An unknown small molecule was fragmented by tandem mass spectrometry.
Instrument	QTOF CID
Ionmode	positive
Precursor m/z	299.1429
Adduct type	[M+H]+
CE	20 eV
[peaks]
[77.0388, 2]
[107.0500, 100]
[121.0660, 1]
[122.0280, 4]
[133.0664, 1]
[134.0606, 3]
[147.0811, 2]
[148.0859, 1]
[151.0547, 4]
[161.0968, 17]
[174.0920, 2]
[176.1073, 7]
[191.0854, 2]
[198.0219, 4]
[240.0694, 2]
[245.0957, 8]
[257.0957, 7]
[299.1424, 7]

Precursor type [M+H]+; M(neutral) = 299.1429 - 1.0073 = 298.1356 Da.
Formula: C14H22N2O3S, +1.7 ppm, RDBE 5 (one of 32 candidates at 10 ppm).
Major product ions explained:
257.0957 C11H17N2O3S+, loss of C3H6
245.0957 C10H17N2O3S+, loss of C4H6
176.1073 C11H14NO+, loss of C3H9NO2S
161.0968 C11H13O+, loss of C3H10N2O2S
107.0500 C7H7O+, loss of C7H16N2O2S
The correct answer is 3-{[(cyclopropylmethyl)[ethyl(methyl)sulfamoyl]amino]methyl}phenol, C14H22N2O3S, SMILES CCN(C)S(=O)(=O)N(Cc1cccc(O)c1)CC1CC1.
